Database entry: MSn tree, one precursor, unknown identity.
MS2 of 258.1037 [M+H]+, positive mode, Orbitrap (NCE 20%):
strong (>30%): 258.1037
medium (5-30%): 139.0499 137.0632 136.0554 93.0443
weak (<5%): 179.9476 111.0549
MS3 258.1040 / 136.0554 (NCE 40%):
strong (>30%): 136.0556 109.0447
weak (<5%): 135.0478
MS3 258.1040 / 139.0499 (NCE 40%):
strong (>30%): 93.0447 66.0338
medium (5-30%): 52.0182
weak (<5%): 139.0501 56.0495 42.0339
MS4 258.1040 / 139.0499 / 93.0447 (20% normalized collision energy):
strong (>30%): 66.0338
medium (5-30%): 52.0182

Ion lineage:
C14H13FN3O+, minus C6H6N2O gives C8H7FN+
1. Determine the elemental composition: C14H12FN3O
2. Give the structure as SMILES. Cc1cc(C(=O)N2CCc3cc(F)ccc32)ncn1
